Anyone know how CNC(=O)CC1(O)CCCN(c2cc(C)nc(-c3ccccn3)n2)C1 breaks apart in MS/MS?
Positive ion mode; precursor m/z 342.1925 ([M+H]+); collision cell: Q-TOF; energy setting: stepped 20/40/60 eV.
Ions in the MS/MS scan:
high (> 30 %): 342.1932, 269.1405. mid (5–30 %): 213.1143, 199.0986, 324.1823, 170.0721, 187.0988, 241.1189, 265.1451, 105.0451, 293.1401. low (≤ 5 %): 172.0868, 186.0960, 211.1022, 138.0921.
Collision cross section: 182.3
